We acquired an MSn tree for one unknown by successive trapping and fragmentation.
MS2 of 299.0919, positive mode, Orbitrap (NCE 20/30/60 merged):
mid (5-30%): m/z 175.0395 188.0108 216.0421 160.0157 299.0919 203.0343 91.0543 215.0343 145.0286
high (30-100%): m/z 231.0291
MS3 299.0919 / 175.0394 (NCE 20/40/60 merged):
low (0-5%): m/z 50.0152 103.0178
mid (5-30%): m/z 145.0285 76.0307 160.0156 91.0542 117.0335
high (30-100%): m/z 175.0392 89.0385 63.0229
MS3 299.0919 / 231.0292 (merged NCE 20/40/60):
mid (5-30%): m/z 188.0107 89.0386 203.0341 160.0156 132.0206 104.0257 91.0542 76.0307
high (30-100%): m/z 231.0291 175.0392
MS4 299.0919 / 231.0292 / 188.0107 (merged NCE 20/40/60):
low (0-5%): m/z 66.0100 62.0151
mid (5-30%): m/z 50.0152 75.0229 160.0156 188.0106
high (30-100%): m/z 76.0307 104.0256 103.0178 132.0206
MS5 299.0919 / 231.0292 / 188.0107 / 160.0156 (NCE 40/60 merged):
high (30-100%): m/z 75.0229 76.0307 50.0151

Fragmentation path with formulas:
C17H15O5+, minus C7H8O2 gives C10H7O3+
C17H15O5+, minus C5H8 gives C12H7O5+, minus C2H3O gives C10H4O4+, minus CO gives C9H4O3+
1. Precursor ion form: [M+H-H2O]+
2. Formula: C17H16O6
3. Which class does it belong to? Furanocoumarins
4. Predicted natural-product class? Shikimates and Phenylpropanoids > Coumarins
5. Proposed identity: Apaensin
6. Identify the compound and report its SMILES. CC(=C)C(O)COc1c2ccoc2c(OC)c2oc(=O)ccc12
7. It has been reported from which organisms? Angelica dahurica
